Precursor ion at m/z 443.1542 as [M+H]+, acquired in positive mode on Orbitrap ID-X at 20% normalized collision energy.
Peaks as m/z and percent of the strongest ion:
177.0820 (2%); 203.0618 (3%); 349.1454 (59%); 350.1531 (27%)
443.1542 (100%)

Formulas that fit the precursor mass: C22H23FN4O3S (-1.3 ppm), C15H28FN4O6PS (+4.1 ppm), C12H18F4N10O4 (+4.7 ppm); 125 CHNOPSFCl formulas within 5 ppm. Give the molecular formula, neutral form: C22H23FN4O3S. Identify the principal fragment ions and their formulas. 349.1454 C20H18FN4O+. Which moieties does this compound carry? amide; aniline nitrogen; sulfonamide; benzene ring; pyrazole; aryl fluoride. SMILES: CCS(=O)(=O)N1CCCc2cc(NC(=O)c3cc(-c4ccc(F)cc4)nn3C)ccc21.
